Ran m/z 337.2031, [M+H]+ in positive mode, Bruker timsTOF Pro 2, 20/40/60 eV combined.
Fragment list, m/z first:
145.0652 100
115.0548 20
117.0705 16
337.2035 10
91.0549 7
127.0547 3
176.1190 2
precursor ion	C20H25N4O+
formula	C20H24N4O
rdbe	11
smiles	C(NC1CCCN(c2ccc(C)nn2)C1)C1=Cc2ccccc2OC1
